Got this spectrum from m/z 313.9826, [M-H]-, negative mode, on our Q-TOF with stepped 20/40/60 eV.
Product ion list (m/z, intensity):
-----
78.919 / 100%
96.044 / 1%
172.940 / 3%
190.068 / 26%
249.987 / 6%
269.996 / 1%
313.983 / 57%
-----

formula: C12H11BrFNO3
groups: carboxylic acid, amide, benzene ring, pyrrolidine, aryl fluoride, aryl bromide
smiles: Fc1cc(Br)cc(C(=O)N2CCCC2C(=O)O)c1
